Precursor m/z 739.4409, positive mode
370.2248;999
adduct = [2M+H]+
formula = C20H27N5O2
instrument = Bruker timsTOF Pro 2
collision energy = 20 eV
ccs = 290.1
